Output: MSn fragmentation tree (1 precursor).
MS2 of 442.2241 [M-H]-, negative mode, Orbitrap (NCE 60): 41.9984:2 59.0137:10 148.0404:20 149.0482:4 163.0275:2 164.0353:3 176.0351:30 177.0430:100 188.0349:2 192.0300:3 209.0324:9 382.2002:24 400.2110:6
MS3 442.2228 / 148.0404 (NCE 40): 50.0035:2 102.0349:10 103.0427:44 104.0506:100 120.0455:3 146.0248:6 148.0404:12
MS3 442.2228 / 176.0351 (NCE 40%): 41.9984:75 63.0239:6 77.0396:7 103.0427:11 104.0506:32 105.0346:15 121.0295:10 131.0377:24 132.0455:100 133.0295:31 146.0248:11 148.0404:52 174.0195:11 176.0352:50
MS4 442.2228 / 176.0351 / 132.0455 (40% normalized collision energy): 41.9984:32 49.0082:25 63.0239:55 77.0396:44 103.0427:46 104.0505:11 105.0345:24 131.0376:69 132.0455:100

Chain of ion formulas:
C25H32NO6-, minus C17H26O4 gives C8H6NO2-
C25H32NO6-, minus C16H26O3 gives C9H6NO3-, minus CO2 gives C8H6NO-
Formula: C25H33NO6
Name: Stachyin A
Smiles: CC(=O)OC1CC2(C)C(CCC(C)C23Cc2c(O)cc4c(c2O3)CNC4=O)C(C)(C)C1O
